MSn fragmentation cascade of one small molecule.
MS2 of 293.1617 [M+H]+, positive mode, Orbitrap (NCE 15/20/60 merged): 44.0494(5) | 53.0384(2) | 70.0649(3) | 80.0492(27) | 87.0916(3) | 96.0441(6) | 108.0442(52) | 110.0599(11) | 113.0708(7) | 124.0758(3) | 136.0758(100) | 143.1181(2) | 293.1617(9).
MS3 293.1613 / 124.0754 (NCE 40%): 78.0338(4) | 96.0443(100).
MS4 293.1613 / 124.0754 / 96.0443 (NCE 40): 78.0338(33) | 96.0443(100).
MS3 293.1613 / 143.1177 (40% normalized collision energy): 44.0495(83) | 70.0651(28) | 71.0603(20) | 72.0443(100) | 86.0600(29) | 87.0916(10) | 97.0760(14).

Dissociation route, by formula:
C14H21N4O3+, minus C7H11N3O2 gives C7H10NO+, minus C2H4 gives C5H6NO+
FORMULA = C14H20N4O3
SMILES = CCOc1ncccc1CNC(=O)N1CCNC(=O)C1C
